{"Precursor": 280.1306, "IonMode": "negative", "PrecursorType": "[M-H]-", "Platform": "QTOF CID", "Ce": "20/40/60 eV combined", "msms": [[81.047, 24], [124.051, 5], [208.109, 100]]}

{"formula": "C13H19N3O4", "fragments": "208.109 C10H14N3O2-, 124.051 C5H6N3O-, 81.047 C4H5N2-", "smiles": "Cc1nc(C(=O)N(CCC(=O)O)CC2CCCO2)c[nH]1"}
